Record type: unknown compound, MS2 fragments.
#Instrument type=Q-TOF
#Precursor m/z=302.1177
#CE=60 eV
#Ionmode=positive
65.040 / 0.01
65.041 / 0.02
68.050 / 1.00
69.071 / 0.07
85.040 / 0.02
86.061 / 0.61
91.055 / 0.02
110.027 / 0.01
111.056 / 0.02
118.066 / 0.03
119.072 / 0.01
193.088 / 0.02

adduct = [M+H]+
formula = C12H19N3O4S
smiles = n1c(C)noc1C1CC(O)CN1S(=O)(=O)CC1CCC1
